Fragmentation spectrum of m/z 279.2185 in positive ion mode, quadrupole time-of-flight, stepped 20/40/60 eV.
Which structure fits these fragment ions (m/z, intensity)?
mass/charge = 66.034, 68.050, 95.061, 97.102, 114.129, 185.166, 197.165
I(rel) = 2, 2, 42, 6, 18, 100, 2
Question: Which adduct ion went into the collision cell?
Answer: [M+H]+
Question: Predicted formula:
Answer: C15H26N4O
Question: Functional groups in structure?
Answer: amide, tertiary amine, pyrazole
Question: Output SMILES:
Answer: Cc1n[nH]cc1CN(C)CC(=O)NCC1CCCCC1
